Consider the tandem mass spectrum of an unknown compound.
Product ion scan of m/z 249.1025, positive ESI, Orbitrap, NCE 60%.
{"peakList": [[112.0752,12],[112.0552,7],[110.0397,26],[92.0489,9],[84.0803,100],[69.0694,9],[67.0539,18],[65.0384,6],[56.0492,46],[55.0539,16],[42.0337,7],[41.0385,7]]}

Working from [M+H-H2O]+: M = 249.1025 + 17.0033 = 266.1058 Da.
Taking C13H15FN2O3 from the 11 candidates at 5 ppm (-3.3 ppm error, RDBE 7).
Fragment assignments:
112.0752 C6H10NO+, loss of C7H4FNO
112.0552 C6H7FN+, loss of C7H7NO2
110.0397 C6H5FN+, loss of C7H9NO2
92.0489 C6H6N+, loss of C7H8FNO2
84.0803 C5H10N+, loss of C8H4FNO2; tetrahydropyridinium (piperidine type)
69.0694 C5H9+, loss of C8H5FN2O2
67.0539 C5H7+, loss of C8H7FN2O2
56.0492 C3H6N+, loss of C10H8FNO2
55.0539 C4H7+, loss of C9H7FN2O2
Fragment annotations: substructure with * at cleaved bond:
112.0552 *Nc1ccccc1F
110.0397 *Nc1ccccc1F
92.0489 *Nc1ccccc1*
84.0803 *C1CCCN(*)C1
Everything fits O=C(O)C1CCCN(C(=O)Nc2ccccc2F)C1, a C13H15FN2O3 molecule.
